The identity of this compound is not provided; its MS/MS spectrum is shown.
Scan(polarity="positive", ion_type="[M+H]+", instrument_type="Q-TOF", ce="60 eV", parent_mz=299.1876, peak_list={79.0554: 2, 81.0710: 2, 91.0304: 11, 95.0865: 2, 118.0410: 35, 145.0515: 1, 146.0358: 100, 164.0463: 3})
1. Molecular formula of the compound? C17H22N4O
2. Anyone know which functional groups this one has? amide; piperidine; imidazole; pyrimidine
3. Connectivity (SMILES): CC1CCN(C(=O)c2cn3cccnc3n2)C2CCCCC12
